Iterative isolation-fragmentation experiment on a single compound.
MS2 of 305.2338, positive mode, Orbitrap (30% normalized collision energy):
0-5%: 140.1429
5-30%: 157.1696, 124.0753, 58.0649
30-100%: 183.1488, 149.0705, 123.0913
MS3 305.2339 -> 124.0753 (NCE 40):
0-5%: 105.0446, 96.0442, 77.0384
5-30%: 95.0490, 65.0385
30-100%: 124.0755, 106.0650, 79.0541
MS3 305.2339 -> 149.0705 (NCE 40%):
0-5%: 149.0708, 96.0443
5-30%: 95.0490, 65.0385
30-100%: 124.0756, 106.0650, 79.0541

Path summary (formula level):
C17H29N4O+ -(C10H19N3)-> C7H10NO+
C17H29N4O+ -(C9H20N2)-> C8H9N2O+
Question: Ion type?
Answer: [M+H]+
Question: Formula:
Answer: C17H28N4O
Question: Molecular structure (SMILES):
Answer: Cc1cccnc1CNC(=O)NC1CC(C)(C)NC(C)(C)C1
Question: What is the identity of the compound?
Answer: 3-[(3-methylpyridin-2-yl)methyl]-1-(2,2,6,6-tetramethylpiperidin-4-yl)urea
